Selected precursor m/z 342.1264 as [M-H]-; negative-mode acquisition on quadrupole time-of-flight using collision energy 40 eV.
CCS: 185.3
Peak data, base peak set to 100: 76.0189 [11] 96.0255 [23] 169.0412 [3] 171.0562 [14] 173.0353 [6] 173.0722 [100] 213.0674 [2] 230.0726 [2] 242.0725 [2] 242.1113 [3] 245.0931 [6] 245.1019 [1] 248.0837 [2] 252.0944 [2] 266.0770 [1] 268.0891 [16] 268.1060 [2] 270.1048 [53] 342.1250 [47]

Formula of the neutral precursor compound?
C18H18FN3O3
Molecular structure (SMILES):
COCC(=O)N1CCCc2ccc(NC(=O)c3ccc(F)cn3)cc21
